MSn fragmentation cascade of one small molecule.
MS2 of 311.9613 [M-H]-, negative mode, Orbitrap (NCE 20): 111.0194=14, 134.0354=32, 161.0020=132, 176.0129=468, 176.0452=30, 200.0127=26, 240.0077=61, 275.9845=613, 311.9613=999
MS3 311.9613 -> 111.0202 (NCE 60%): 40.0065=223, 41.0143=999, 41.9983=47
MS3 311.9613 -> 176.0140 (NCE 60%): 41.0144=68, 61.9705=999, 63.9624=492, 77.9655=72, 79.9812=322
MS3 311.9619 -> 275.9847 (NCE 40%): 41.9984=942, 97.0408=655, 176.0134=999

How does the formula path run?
C8H8Cl2N3O4S- -(C4H2Cl2O)-> C4H6N3O3S-
C8H8Cl2N3O4S- -(ClH)-> C8H7ClN3O4S-
1. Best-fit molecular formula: C8H9Cl2N3O4S
2. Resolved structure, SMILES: Cc1onc(N)c1S(=O)(=O)NC(=O)C1CC1(Cl)Cl
